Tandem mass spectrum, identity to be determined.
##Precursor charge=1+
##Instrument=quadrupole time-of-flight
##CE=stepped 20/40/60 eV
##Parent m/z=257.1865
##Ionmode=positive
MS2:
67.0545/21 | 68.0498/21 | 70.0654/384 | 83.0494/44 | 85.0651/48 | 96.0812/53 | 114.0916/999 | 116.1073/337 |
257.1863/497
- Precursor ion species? [M+H]+
- Mass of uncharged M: 256.1787
- Which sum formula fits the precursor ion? C13H25N2O3+
- Which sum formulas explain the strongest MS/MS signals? 116.1073 C6H14NO+; 114.0916 C6H12NO+; 70.0654 C4H8N+
- Suggest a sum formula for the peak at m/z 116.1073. C6H14NO+
- Precursor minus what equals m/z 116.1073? C7H11NO2
- From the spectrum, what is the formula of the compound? C13H24N2O3
- Hydrogen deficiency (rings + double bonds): 3
- functional_groups: amide; secondary amine; morpholine
- Structure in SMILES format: CC1COCC(C)N1C(=O)CNCC1CCCO1
